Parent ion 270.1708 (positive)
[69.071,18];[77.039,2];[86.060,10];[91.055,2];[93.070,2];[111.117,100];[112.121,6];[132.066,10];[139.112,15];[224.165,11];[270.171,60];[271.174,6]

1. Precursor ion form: [M+H]+
2. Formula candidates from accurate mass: C15H19N5 (-1.9 ppm), C14H23NO4 (+3.0 ppm), C14H24ClN3 (-8.7 ppm); 11 CHNOPSFCl formulas within 10 ppm
3. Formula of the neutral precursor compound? C14H23NO4
4. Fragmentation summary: 224.165 C13H22NO2+, 139.112 C9H15O+, 132.066 C5H10NO3+, 111.117 C8H15+, 86.060 C4H8NO+, 69.071 C5H9+
5. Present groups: carboxylic acid, amide, morpholine
6. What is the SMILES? CC(C)CC1(C(=O)N2CCOC(C(=O)O)C2)CCC1
7. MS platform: Bruker timsTOF Pro 2
8. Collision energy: 20/40/60 eV combined
9. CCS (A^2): 158.1
